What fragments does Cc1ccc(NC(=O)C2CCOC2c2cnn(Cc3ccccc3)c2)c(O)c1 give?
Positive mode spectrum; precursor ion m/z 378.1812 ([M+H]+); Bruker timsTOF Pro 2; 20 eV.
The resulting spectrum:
91.0552 ... 202 | 121.0769 ... 27 | 137.0719 ... 41 | 139.0874 ... 85 | 150.0558 ... 40 | 159.0923 ... 81 | 202.0874 ... 177 | 211.1235 ... 35 | 214.1233 ... 22 | 220.0977 ... 203 | 229.1343 ... 301 | 255.1135 ... 36 | 286.1191 ... 29 | 292.1448 ... 44 | 360.1713 ... 48 | 378.1825 ... 999
